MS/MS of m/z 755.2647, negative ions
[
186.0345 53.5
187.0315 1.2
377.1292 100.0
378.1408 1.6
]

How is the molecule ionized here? [2M-H]-. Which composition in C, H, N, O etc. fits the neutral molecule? C17H22N4O4S. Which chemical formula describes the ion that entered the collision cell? C34H43N8O8S2-. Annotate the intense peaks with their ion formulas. 377.1292 C17H21N4O4S-; 186.0345 C6H8N3O2S-. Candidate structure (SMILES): n1cc(S(=O)(=O)NC)ccc1NC(=O)NC(CCCO)c1ccccc1. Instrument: Bruker timsTOF Pro 2. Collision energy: 20 eV. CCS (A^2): 262.7.
